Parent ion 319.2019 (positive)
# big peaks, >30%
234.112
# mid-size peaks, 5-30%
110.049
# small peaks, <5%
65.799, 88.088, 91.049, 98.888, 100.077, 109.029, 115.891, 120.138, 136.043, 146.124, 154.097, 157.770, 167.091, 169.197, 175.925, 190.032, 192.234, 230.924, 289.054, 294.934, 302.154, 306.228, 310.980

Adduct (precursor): [M+H]+
So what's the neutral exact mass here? 318.1943
Which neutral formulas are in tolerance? C18H26N2O3 (+0.9 ppm), C12H27N6O2P (+4.1 ppm), C13H26F4N2O2 (+5.0 ppm), C18H26F4 (-7.7 ppm); 17 CHNOPSFCl formulas within 10 ppm
Which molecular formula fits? C18H26N2O3
Peak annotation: 234.112 C13H16NO3+; 110.049 C5H6N2O+; 100.077 C5H10NO+
What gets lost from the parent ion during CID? C5H11N (piperidine) to 234.112
SMILES: CCOCC(=O)N(CC(=O)N1CCCCC1)c1cccc(C)c1
Q: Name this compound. 2-ethoxy-N-(3-methylphenyl)-N-[2-oxo-2-(piperidin-1-yl)ethyl]acetamide
Instrument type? Bruker timsTOF Pro 2
Which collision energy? stepped 20/40/60 eV
Collision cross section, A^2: 269.4
